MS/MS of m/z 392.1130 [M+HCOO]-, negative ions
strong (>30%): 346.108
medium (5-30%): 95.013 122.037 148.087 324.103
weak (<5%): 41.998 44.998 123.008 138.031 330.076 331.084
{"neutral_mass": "347.1158", "formula": "C21H17NO4", "fragments": "346.108 C21H16NO4-; 331.084 C20H13NO4-; 122.037 C7H6O2-", "groups": "amide; methoxy; benzene ring; furan", "smiles": "c1c(OC)cc(OC)cc1C(=O)Nc1ccc2c(c1)oc1ccccc12", "instrument": "Orbitrap ID-X", "collision_energy": "stepped or merged NCE 15/20/60"}
